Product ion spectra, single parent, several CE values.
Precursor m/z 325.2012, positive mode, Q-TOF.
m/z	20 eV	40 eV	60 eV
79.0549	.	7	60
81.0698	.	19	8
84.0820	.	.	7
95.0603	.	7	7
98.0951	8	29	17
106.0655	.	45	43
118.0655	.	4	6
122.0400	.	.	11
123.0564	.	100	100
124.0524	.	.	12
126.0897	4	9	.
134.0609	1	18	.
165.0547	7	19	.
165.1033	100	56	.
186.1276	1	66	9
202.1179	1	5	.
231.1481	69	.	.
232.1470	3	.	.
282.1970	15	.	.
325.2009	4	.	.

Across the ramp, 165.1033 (C9H13N2O+) is the base peak at the low end and 123.0564 (C6H7N2O+) at the high end.
What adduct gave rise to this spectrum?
[M+H]+
Can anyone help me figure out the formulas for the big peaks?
165.1033 C9H13N2O+; 134.0609 C8H8NO+; 123.0564 C6H7N2O+; 106.0655 C7H8N+
Top-ranked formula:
C19H24N4O
Structure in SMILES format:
C#CCN(Cc1cccc(C)n1)C(=O)c1c(C)nn(CCC)c1C
